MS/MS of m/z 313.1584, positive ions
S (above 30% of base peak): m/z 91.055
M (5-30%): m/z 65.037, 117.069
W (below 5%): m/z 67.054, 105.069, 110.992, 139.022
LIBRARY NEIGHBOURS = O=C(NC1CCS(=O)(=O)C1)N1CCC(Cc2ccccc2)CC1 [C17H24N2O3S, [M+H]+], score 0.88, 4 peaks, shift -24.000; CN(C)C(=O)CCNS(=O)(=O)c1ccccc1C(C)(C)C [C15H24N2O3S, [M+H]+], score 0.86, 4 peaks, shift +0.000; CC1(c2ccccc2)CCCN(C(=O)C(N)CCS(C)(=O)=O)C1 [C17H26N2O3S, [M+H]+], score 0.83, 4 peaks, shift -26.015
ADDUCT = [M+H]+
NEUTRAL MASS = 312.1508
CANDIDATE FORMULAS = C13H18F2N6O (+0.3 ppm), C15H24N2O3S (+1.2 ppm), C18H20F4 (+3.2 ppm); 36 CHNOPSFCl formulas within 10 ppm
FORMULA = C15H24N2O3S
FRAGMENTS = 91.055 C7H7+
SMILES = Cc1ccc(S(=O)(=O)CC(C)NC(=O)NC(C)(C)C)cc1
INSTRUMENT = Bruker timsTOF Pro 2
COLLISION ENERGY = 60 eV
CCS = 257.7
